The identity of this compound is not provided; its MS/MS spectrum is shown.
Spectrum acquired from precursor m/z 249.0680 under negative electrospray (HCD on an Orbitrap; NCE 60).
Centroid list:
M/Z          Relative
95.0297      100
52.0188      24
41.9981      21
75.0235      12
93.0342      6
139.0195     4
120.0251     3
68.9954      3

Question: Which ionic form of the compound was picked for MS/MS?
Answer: [M-H]-
Question: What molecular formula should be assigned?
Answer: C12H11FN2O3
Question: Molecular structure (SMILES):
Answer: O=C(O)C1=NN(Cc2ccc(F)cc2)C(=O)CC1
Question: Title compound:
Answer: 1-[(4-fluorophenyl)methyl]-6-oxo-1,4,5,6-tetrahydropyridazine-3-carboxylic acid
